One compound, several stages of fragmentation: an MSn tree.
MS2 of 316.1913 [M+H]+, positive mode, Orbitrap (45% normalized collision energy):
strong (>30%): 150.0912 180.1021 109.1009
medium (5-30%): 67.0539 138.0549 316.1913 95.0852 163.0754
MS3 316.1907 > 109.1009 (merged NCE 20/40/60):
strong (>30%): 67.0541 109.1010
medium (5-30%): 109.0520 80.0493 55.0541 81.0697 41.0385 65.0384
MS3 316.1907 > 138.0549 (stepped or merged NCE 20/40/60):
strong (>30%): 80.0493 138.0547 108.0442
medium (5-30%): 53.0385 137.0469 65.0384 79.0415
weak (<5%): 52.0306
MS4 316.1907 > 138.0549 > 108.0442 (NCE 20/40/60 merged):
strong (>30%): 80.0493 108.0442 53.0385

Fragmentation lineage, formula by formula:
C19H26NO3+ -(C11H13NO3)-> C8H13+
C19H26NO3+ -(C12H18O)-> C7H8NO2+ -(CH2O)-> C6H6NO+
Question: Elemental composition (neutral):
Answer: C19H25NO3
Question: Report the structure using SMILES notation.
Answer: CCCc1cc2c(cc1NC(=O)CC1CC3CCC1C3)OCO2
Question: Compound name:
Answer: 2-bicyclo[2.2.1]hept-2-yl-N-(6-propyl-1,3-benzodioxol-5-yl)acetamide
